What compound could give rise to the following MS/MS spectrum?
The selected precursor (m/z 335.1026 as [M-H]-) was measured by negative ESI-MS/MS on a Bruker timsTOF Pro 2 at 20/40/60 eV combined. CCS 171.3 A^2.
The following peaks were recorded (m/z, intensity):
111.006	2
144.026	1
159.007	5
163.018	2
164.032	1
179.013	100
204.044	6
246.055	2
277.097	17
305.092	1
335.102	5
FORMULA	C14H16F4N2O3
SMILES	CC(NC(=O)COc1ccc(F)c(C(F)(F)F)c1)C(=O)N(C)C
NAME	2-{2-[4-fluoro-3-(trifluoromethyl)phenoxy]acetamido}-N,N-dimethylpropanamide
